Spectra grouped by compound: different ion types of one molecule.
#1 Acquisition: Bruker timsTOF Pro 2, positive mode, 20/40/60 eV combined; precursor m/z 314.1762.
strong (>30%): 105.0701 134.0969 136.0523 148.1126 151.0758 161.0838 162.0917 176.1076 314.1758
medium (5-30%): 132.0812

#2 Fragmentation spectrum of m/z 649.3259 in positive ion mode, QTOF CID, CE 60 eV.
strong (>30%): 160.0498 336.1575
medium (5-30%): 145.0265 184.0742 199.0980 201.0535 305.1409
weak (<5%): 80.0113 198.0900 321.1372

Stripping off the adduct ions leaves 313.1689 from 314.1762 as [M+H]+, 313.1683 from 649.3259 as [2M+Na]+.
1. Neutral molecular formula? C19H23NO3
2. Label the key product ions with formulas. from the [2M+Na]+ precursor, 336.1575 C19H23NNaO3+, 184.0742 C10H11NNaO+, 160.0498 C8H9NaO2+, 145.0265 C7H6NaO2+
3. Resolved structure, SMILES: N(C)(C(=O)COc1ccc(C)cc1OC)c1ccc(C)cc1C
4. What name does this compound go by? N-(2,4-dimethylphenyl)-2-(2-methoxy-4-methylphenoxy)-N-methylacetamide
